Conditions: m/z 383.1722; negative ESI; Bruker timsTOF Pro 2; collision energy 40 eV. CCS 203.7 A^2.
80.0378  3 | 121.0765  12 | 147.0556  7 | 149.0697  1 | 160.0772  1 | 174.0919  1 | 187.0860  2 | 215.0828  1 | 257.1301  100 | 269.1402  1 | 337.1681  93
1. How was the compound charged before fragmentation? [M+HCOO]-
2. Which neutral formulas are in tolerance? C19H22N4O2 (-0.8 ppm), C17H21F3N4 (+6.4 ppm), C15H28ClFN2O3 (-9.6 ppm); 36 CHNOPSFCl formulas within 10 ppm
3. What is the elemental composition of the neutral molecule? C19H22N4O2
4. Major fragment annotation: 337.1681 C19H21N4O2-, 257.1301 C15H17N2O2-, 147.0556 C8H7N2O-, 121.0765 C7H9N2-
5. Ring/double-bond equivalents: 11
6. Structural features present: amide, lactam, benzene ring, imidazole
7. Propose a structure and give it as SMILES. O=C(NCc1ccc(N2CCCC2=O)cc1)C1CCn2cncc2C1
